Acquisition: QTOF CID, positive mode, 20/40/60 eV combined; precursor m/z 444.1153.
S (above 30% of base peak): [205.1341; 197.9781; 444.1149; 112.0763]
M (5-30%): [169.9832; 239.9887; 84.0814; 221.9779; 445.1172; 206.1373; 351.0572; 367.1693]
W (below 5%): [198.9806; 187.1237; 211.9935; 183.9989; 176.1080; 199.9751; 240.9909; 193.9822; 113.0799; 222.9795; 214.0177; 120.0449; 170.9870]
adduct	[M+H]+
neutral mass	443.1070
precursor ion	C22H23ClN3O3S+
fragments	239.9887 C10H7ClNO2S+, 205.1341 C12H17N2O+, 197.9781 C8H5ClNOS+, 169.9832 C7H5ClNS+, 112.0763 C6H10NO+
diagnostic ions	84.0814 = tetrahydropyridinium (piperidine type)
formula	C22H22ClN3O3S
rdbe	13
groups	amide, lactam, thioether, benzene ring, piperidine, aryl chloride
smiles	O=C(Nc1ccccc1)C1CCCN(C(=O)CC2Sc3ccc(Cl)cc3NC2=O)C1
